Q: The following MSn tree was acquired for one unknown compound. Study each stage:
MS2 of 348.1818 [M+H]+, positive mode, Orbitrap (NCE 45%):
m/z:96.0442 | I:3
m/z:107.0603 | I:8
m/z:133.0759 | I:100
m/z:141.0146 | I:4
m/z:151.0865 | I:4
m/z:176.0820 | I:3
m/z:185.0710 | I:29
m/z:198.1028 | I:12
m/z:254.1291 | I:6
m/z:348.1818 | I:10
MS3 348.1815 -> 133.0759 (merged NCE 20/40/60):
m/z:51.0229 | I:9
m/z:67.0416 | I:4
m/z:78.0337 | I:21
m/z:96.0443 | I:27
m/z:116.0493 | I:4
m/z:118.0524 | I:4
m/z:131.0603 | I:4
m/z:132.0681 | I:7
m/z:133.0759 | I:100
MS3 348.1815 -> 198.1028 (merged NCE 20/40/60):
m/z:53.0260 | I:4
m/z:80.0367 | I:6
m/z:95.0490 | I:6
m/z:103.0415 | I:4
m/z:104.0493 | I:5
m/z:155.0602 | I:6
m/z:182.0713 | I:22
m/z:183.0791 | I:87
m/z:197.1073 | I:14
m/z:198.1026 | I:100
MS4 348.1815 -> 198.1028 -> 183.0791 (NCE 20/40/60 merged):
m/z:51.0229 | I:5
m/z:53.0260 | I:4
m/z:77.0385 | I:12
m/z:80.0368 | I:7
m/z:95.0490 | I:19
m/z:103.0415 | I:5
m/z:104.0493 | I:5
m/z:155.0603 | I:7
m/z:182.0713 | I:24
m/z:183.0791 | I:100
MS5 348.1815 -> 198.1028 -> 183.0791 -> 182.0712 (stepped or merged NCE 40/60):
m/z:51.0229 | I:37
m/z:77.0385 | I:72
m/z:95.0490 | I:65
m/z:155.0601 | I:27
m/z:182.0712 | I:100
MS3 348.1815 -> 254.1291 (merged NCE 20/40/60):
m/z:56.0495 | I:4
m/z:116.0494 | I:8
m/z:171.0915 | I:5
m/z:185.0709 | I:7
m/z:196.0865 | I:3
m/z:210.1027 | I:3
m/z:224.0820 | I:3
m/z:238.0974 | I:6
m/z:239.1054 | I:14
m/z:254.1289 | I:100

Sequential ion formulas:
C20H22N5O+ -(C12H13N3O)-> C8H9N2+
C20H22N5O+ -(C8H10N2O)-> C12H12N3+ -(CH3)-> C11H9N3+ -(H)-> C11H8N3+
C20H22N5O+ -(C5H6N2)-> C15H16N3O+
Formula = C20H21N5O
Smiles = CN(C(=O)c1cc(-c2ccccc2)nn1C)C1CN(c2ccccn2)C1
